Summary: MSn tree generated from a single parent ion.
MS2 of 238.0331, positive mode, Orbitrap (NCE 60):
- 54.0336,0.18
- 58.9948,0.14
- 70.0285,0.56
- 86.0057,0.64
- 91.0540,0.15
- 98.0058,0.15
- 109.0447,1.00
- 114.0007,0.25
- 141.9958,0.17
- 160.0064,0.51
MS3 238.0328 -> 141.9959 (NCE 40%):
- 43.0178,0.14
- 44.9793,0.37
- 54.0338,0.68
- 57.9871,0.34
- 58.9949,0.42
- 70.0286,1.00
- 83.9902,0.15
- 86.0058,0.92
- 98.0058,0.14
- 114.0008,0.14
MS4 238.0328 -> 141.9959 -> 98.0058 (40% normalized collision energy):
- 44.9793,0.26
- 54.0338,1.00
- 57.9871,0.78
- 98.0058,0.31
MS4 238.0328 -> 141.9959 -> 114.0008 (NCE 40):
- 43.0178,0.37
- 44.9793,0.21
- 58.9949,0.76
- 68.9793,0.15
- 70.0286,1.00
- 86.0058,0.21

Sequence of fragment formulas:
C11H9FNO2S+ -(C6H5F)-> C5H4NO2S+ -(CO2)-> C4H4NS+
C11H9FNO2S+ -(C6H5F)-> C5H4NO2S+ -(CO)-> C4H4NOS+
Q: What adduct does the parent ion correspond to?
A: [M+H]+
Q: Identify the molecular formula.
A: C11H8FNO2S
Q: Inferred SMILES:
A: O=C(O)c1cnc(Cc2ccc(F)cc2)s1
Q: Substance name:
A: 2-[(4-fluorophenyl)methyl]-1,3-thiazole-5-carboxylic acid
